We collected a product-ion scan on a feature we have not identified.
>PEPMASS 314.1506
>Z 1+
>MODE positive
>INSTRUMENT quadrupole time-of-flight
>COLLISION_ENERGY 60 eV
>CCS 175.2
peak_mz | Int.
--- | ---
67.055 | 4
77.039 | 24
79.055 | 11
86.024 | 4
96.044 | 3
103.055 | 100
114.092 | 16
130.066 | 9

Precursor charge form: [M+H]+
Formula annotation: C17H19N3O3
Annotated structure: O=C(NCc1coc(-c2ccccc2)n1)N1C2CCC1COC2
